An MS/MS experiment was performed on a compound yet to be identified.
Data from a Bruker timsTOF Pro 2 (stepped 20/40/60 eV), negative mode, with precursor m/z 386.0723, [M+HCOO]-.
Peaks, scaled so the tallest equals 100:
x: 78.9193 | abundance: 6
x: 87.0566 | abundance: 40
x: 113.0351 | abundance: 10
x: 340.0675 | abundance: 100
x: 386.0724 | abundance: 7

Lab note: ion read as [M+HCOO]-, so M = 386.0723 - 44.9982 = 341.0741 Da.
The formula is C14H20BrN3O2 (+0.6 ppm, RDBE 6).
Sub-formulas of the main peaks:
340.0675 C14H19BrN3O2-, loss of formic acid from the adduct (CH2O2)
113.0351 C4H5N2O2-, loss of C11H16BrNO2
87.0566 C3H7N2O-, loss of C12H14BrNO3
78.9193 Br-, loss of C15H21N3O4; bromide
Annotation: CNC(=O)CNC(=O)NCC(C)(C)c1cccc(Br)c1, C14H20BrN3O2
